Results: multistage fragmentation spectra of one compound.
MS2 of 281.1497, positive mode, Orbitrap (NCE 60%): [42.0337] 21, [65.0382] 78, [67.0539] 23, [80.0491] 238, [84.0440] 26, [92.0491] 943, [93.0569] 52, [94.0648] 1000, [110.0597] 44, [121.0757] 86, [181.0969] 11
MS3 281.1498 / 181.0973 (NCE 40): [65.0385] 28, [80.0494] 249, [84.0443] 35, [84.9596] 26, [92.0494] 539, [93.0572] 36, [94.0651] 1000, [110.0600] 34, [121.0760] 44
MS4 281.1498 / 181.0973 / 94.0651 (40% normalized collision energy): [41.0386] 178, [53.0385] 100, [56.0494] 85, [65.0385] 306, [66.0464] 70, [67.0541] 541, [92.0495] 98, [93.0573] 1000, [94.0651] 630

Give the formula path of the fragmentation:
C14H21N2O4+, minus C5H8O2 gives C9H13N2O2+, minus C3H5NO2 gives C6H8N+
What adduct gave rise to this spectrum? [M+H]+
State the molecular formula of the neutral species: C14H20N2O4
Proposed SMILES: C(CC(=O)O)N(Cc1cccnc1)C(=O)OC(C)(C)C
